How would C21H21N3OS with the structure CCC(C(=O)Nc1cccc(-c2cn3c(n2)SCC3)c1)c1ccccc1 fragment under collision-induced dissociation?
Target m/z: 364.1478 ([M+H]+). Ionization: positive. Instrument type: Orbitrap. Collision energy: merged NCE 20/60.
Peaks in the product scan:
- [91.0538,426] C7H7+
- [119.0851,42] C9H11+
- [124.0211,75]
- [132.0678,44]
- [152.0159,107]
- [190.0429,23] C9H8N3S+
- [217.0668,149] C11H11N3S+
- [218.0746,355] C11H12N3S+
- [364.1473,999] C21H22N3OS+
